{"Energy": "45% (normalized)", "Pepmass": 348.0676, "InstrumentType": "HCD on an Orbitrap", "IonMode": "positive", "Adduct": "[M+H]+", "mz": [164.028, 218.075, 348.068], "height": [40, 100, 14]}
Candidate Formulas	C15H13F4NO2S (0.0 ppm), C15H14ClN5OS (-1.3 ppm), C9H13ClF3N5O4 (-1.4 ppm), C8H13F4N7S2 (-1.9 ppm), C11H15FN5O3PS (-4.0 ppm); 49 CHNOPSFCl formulas within 5 ppm
Formula	C15H14ClN5OS
Fragments	218.075 C11H12N3S+, 164.028 C7H6N3S+
Rdbe	11
Smiles	Clc1cnc(OC2CCN(c3nc4cnccc4s3)CC2)nc1
Name	5-chloro-2-[(1-{[1,3]thiazolo[4,5-c]pyridin-2-yl}piperidin-4-yl)oxy]pyrimidine
